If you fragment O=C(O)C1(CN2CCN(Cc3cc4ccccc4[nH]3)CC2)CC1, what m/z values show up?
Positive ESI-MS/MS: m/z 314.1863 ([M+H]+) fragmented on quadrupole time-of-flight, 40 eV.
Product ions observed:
99.0920 (7), 103.0548 (3), 130.0656 (100), 185.1289 (10)
